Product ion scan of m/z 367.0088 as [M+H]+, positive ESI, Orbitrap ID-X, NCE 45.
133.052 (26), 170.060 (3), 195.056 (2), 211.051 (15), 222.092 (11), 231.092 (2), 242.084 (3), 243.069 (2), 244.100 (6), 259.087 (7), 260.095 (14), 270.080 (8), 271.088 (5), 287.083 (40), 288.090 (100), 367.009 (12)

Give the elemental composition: C18H11BrN2O2
Class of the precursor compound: Organoheterocyclic compounds > Pyridines and derivatives > Phenylpyridines
Any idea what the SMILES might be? N#Cc1c(-c2ccccc2)cc(-c2cc(Br)ccc2O)[nH]c1=O
Molecule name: TCS PIM-1 1
